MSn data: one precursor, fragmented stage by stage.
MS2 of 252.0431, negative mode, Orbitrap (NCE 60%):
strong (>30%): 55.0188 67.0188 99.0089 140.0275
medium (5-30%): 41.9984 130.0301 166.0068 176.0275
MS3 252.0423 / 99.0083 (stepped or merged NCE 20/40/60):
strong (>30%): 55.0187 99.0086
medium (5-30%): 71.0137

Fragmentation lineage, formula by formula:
C12H11ClNO3-, minus C8H8ClN gives C4H3O3-
1. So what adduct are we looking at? [M-H]-
2. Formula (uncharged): C12H12ClNO3
3. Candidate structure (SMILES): Cc1ccc(Cl)cc1N1CC(C(=O)O)CC1=O
4. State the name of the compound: 1-(5-chloro-2-methylphenyl)-5-oxopyrrolidine-3-carboxylic acid
